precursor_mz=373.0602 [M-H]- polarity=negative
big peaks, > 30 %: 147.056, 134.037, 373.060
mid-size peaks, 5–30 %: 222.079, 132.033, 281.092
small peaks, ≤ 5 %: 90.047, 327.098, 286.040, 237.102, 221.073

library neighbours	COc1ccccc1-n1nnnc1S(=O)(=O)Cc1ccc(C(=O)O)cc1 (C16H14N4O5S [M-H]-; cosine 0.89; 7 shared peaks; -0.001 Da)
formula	C16H14N4O5S
smiles	COc1ccc(-n2nnnc2S(=O)(=O)Cc2cccc(C(=O)O)c2)cc1
instrument	Bruker timsTOF Pro 2
collision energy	20 eV
ccs	184.0
